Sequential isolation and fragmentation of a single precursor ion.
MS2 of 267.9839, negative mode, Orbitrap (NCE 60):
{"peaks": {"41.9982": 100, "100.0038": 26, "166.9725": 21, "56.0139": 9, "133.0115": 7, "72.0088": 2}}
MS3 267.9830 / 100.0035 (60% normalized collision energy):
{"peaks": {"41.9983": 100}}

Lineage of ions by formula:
C11H7ClNO3S-, minus C8H5ClS gives C3H2NO3-
Q: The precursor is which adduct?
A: [M-H]-
Q: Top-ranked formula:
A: C11H8ClNO3S
Q: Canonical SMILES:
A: O=C(O)CNC(=O)c1sc2ccccc2c1Cl
